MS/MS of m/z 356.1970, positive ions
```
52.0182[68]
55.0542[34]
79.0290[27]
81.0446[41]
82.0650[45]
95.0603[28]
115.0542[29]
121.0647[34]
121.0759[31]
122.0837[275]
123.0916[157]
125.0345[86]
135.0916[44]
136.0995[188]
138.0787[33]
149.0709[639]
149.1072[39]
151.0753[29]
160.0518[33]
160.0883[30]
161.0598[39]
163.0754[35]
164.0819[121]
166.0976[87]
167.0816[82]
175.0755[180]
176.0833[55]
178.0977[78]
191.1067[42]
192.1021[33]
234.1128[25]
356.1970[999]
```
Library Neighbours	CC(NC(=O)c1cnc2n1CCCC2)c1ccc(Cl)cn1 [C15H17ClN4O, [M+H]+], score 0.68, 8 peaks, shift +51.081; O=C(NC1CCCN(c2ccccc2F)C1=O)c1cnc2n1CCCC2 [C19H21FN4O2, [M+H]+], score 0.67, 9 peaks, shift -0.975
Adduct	[M+H]+
Neutral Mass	355.1896
Candidate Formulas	C20H25N3O3 (+0.4 ppm), C14H26N7O2P (+3.3 ppm), C15H34ClN3S2 (+4.1 ppm), C13H22FN9O2 (+4.7 ppm); 22 CHNOPSFCl formulas within 5 ppm
Formula	C20H25N3O3
Smiles	COc1ccc(C2CCCN2C(=O)c2cnc3n2CCCC3)c(OC)c1
Instrument	Orbitrap ID-X, MSn scans merged into one pseudo-MS2
Collision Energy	merged NCE 20/40/45/60
